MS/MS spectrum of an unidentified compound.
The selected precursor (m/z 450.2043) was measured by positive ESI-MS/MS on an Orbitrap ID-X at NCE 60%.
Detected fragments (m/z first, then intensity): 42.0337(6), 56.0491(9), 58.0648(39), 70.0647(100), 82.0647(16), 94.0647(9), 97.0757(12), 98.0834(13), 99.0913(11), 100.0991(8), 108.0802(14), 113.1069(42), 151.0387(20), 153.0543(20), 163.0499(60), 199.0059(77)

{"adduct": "[M+H]+", "formula": "C22H31N3O5S", "smiles": "CN1CCN(CC#CCOC2CCN(S(=O)(=O)c3ccc4c(c3)OCCO4)CC2)CC1"}
